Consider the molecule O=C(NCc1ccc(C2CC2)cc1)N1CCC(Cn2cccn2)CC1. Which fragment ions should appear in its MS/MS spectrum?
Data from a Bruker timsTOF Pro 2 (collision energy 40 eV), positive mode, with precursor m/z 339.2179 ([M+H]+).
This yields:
91.055:20% (C7H7+)
98.097:11% (C6H12N+)
115.055:5% (C9H7+)
116.063:11% (C9H8+)
129.071:5% (C10H9+)
131.086:100% (C10H11+)
192.114:7% (C10H14N3O+)
